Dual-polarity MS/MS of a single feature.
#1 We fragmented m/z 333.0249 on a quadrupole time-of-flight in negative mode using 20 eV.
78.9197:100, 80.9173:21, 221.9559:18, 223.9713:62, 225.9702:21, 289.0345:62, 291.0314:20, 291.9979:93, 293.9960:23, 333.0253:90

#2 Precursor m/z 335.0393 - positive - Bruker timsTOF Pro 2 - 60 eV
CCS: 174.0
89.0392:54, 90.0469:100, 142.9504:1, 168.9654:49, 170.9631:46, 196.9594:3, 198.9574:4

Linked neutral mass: 334.0322 from 333.0249 as [M-H]-, 334.0320 from 335.0393 as [M+H]+
{"formula": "C15H15BrN2O2", "fragments": "from the [M+H]+ precursor, 196.9594 C8H6BrO+; 168.9654 C7H6Br+; 90.0469 C7H6+; 89.0392 C7H5+", "smiles": "Cc1noc(C2CC2)c1NC(=O)c1cccc(Br)c1C"}
